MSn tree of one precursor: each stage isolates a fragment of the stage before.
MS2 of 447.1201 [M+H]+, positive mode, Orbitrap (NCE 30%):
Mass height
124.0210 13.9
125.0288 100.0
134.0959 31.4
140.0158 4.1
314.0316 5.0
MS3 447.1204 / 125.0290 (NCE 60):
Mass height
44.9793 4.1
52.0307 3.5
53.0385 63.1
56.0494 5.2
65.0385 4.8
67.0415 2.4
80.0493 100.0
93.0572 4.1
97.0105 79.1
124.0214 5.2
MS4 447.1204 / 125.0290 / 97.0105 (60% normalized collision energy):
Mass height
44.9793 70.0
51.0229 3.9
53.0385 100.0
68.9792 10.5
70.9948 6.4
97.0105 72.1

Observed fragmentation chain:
C22H24FN2O3S2+, minus C16H17FNO3S gives C6H7NS+, minus CH2N gives C5H5S+
- Composition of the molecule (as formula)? C22H23FN2O3S2
- Report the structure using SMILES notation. COc1ccc(F)cc1S(=O)(=O)NCC(c1cccs1)N1CCc2ccccc2C1
